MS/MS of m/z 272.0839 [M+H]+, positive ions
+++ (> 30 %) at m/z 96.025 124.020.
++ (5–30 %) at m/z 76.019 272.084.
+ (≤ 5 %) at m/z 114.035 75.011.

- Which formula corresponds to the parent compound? C14H10FN3O2
- Identify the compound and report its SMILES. c1(-c2ccc(F)cn2)nc(-c2ccc(OC)cc2)no1
- Identify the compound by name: 5-fluoro-2-[3-(4-methoxyphenyl)-1,2,4-oxadiazol-5-yl]pyridine
- Instrument: Bruker timsTOF Pro 2
- Energy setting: 20/40/60 eV combined
- Collision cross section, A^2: 159.1
